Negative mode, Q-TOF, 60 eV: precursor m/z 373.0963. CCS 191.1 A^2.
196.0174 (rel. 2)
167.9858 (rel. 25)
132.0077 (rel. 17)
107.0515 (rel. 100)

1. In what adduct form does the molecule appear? [M-H]-
2. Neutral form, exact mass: 374.1033
3. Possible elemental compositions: C19H19ClN2O4 (+0.6 ppm), C11H20ClF5N2O4 (+1.1 ppm), C12H21F3N4O2S2 (-6.0 ppm); 140 CHNOPSFCl formulas within 10 ppm
4. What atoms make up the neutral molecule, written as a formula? C19H19ClN2O4
5. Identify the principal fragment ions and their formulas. 167.9858 C7H3ClNO2-, 132.0077 C7H2NO2-, 107.0515 C7H7O-
6. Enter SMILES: Cc1ccc(OCCNC(=O)CCn2c(=O)oc3cc(Cl)ccc32)cc1
7. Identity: 3-(6-chloro-2-oxo-2,3-dihydro-1,3-benzoxazol-3-yl)-N-[2-(4-methylphenoxy)ethyl]propanamide
